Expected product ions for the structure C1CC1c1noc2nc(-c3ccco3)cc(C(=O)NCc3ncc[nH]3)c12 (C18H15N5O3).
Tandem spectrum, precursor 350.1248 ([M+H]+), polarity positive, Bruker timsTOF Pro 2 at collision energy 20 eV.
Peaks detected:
#m/z  I(rel)  ion
350.1257  1.00  C18H16N5O3+
270.0877  0.74  C14H12N3O3+
81.0452  0.14  C4H5N2+
96.0448  0.14
213.0907  0.11
260.0377  0.10
253.0617  0.07  C14H9N2O3+
252.0789  0.05  C14H10N3O2+
225.0657  0.03  C13H9N2O2+
243.0752  0.02
215.0458  0.02  C11H7N2O3+
